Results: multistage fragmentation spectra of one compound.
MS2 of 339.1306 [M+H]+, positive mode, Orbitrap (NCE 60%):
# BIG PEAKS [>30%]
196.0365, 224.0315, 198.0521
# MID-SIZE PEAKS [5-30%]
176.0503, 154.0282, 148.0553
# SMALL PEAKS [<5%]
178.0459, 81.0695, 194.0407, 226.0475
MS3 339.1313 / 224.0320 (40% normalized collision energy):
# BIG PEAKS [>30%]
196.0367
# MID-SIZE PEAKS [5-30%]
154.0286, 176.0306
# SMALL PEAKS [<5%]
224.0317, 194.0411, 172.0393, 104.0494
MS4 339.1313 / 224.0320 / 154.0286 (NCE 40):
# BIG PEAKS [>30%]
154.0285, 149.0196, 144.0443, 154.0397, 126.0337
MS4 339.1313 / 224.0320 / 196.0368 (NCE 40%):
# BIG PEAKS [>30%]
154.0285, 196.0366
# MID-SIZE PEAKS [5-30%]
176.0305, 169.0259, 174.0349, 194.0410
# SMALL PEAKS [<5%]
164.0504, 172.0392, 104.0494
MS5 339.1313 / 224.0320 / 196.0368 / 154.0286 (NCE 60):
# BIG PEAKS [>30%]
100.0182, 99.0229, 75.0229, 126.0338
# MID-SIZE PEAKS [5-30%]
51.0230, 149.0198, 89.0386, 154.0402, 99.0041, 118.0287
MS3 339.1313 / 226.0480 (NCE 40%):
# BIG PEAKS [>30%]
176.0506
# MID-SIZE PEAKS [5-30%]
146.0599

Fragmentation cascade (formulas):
C17H18F3N2O2+, minus C6H13NO gives C11H5F3NO+, minus CHF3 gives C10H4NO+
C17H18F3N2O2+, minus C6H13NO gives C11H5F3NO+, minus CO gives C10H5F3N+
C17H18F3N2O2+, minus C6H11NO gives C11H7F3NO+
{"formula": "C17H17F3N2O2", "smiles": "O=C(NCC1CCCOC1)c1cnc2ccccc2c1C(F)(F)F"}
